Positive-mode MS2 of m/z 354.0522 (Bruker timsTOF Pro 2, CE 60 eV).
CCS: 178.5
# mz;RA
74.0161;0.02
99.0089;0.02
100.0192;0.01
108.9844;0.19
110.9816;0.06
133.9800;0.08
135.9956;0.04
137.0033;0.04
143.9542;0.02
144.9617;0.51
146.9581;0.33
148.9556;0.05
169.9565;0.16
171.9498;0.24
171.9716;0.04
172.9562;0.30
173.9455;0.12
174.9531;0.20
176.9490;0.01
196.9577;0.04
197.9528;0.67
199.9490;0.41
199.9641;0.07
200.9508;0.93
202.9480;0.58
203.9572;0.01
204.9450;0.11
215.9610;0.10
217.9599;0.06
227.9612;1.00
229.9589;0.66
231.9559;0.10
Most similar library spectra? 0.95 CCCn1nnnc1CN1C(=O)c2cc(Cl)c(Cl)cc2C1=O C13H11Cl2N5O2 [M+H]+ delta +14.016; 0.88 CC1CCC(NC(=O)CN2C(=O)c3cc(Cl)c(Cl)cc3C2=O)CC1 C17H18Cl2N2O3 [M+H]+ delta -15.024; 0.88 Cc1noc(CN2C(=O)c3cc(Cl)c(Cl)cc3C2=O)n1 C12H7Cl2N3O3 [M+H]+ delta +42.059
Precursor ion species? [M+H]+
Neutral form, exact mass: 353.0446
Possible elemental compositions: C14H13Cl2N5O2 (+0.8 ppm), C12H12ClN7O2S (-3.5 ppm), C11H17Cl2N5O2S (-8.7 ppm); 126 CHNOPSFCl formulas within 10 ppm
Molecular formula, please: C14H13Cl2N5O2
Functional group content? imide, benzene ring, aryl chloride
Compound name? 2-[(1-butyl-1H-1,2,3,4-tetrazol-5-yl)methyl]-5,6-dichloro-2,3-dihydro-1H-isoindole-1,3-dione
Translate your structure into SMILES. c1(CN2C(=O)c3cc(Cl)c(Cl)cc3C2=O)nnnn1CCCC
